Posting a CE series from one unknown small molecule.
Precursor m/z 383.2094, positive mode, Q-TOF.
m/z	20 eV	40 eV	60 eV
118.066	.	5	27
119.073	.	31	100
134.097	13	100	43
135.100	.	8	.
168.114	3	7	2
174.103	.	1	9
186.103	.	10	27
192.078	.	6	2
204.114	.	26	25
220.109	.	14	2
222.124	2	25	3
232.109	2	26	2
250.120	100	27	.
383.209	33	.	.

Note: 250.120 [C12H16N3O3+] is the top peak at low CE, replaced by 119.073 [C8H9N+] once the energy is high.
adduct	[M+H]+
fragments	250.120 C12H16N3O3+; 232.109 C12H14N3O2+; 222.124 C11H16N3O2+; 220.109 C11H14N3O2+; 204.114 C11H14N3O+; 186.103 C11H12N3+; 134.097 C9H12N+; 119.073 C8H9N+
formula	C21H26N4O3
smiles	CCc1ccccc1N1CC(C(=O)Nc2cc(C3CCOCC3)[nH]n2)CC1=O
name	1-(2-ethylphenyl)-N-[5-(oxan-4-yl)-1H-pyrazol-3-yl]-5-oxopyrrolidine-3-carboxamide
